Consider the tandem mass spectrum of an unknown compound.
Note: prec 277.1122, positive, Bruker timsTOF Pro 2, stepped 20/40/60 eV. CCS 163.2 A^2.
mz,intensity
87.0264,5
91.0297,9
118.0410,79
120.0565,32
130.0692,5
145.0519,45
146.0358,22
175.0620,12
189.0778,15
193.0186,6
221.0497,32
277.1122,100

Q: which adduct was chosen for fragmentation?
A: [M+H]+
Q: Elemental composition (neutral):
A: C13H16N4OS
Q: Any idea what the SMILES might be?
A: c1cn2ccnc2c(C(=O)N2CCSC(C)C2C)n1
